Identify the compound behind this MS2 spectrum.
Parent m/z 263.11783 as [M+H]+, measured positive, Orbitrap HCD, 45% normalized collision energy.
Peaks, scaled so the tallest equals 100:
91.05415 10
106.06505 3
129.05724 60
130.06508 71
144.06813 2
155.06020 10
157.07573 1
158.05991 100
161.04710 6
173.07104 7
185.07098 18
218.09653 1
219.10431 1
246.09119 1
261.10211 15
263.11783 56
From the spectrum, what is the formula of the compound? C17H14N2O. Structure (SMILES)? c1cccc(CNC(=O)c2ccc3ncccc3c2)c1. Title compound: N-benzylquinoline-6-carboxamide.
